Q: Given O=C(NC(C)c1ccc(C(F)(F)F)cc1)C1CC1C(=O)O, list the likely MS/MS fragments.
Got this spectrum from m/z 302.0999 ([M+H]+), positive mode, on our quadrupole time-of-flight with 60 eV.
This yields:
77.039:3|78.047:2|102.046:2 [C8H6+]|104.062:4 [C8H8+]|127.035:9 [C7H5F2+]|133.045:100|151.038:3|153.052:40
CCS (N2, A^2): 170.8
